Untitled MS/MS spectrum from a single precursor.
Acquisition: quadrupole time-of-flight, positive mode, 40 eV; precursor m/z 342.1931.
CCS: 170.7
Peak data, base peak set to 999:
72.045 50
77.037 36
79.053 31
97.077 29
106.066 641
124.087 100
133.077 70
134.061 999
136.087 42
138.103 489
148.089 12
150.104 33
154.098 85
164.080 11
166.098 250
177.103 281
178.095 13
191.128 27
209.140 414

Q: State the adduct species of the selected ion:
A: [M+H]+
Q: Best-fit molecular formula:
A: C18H23N5O2
Q: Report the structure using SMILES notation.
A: Cc1ccc(CC(=O)N2CCOC(c3ccnc(N(C)C)n3)C2)cn1
